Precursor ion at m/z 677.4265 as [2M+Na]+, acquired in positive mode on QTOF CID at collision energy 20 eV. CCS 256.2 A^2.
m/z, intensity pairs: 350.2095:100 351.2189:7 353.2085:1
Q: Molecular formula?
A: C21H29NO2
Q: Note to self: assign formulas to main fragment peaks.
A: 350.2095 C21H29NNaO2+
